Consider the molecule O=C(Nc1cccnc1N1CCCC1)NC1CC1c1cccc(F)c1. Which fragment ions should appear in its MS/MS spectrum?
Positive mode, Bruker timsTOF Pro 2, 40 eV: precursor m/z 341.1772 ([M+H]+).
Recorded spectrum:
m=120.0561 h=76; m=122.0717 h=253; m=136.0509 h=213; m=148.0509 h=662; m=162.1029 h=307; m=164.1185 h=1000; m=188.0822 h=107; m=190.0977 h=809.
Ion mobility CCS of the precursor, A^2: 182.0
